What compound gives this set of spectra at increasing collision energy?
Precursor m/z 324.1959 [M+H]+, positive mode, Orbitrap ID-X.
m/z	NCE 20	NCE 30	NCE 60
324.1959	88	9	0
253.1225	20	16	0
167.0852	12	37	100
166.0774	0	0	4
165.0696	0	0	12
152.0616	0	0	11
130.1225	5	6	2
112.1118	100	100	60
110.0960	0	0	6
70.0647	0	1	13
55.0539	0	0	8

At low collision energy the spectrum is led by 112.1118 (C7H14N+); at high energy, 167.0852 (C13H11+) takes over.
Can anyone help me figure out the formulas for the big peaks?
253.1225 C17H17O2+, 167.0852 C13H11+, 165.0696 C13H9+, 112.1118 C7H14N+, 70.0647 C4H8N+
Best-fit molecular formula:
C21H25NO2
SMILES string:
CC(CN1CCCC1)OC(=O)C(c1ccccc1)c1ccccc1
